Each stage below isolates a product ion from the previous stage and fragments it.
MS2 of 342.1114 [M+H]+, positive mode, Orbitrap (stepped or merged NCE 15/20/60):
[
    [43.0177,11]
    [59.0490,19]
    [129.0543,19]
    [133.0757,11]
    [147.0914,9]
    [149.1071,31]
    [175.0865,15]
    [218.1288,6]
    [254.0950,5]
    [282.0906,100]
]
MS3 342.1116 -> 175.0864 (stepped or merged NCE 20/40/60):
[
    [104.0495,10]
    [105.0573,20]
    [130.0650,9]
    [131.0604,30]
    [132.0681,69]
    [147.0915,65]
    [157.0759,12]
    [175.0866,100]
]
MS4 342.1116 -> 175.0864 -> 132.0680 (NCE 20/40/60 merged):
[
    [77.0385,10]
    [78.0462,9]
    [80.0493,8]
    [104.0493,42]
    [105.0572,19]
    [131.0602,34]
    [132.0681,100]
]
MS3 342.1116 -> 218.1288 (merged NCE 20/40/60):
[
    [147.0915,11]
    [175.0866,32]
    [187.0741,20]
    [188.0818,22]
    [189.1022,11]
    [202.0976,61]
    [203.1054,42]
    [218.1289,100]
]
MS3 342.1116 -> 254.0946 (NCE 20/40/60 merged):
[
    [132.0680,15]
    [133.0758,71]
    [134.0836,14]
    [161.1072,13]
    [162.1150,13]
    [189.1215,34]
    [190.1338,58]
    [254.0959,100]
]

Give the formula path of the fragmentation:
C14H20N3O5S+ -(C4H9NO4S)-> C10H11N2O+ -(C2H3O)-> C8H8N2+
C14H20N3O5S+ -(C2H4O4S)-> C12H16N3O+
C14H20N3O5S+ -(C3H4O3)-> C11H16N3O2S+
1. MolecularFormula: C14H19N3O5S
2. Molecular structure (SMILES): c1cc(NC(=O)C(C)(C)OC(C)=O)cc2c1N(C)S(=O)(=O)N2C
